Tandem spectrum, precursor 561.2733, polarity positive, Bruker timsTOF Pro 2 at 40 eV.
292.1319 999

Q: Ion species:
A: [2M+Na]+
Q: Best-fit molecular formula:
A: C17H19NO2
